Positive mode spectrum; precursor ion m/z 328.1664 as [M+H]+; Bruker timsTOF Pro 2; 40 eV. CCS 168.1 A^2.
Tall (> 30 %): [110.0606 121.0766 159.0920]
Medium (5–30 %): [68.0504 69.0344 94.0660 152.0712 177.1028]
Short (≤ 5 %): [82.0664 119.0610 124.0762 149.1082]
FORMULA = C18H21N3O3
GROUPS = amide; lactam; benzene ring
SMILES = Cc1noc(C)c1CCC(=O)N1CC(C)C(=O)Nc2ccccc21
NAME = 5-[3-(3,5-dimethyl-1,2-oxazol-4-yl)propanoyl]-3-methyl-2,3,4,5-tetrahydro-1H-1,5-benzodiazepin-2-one
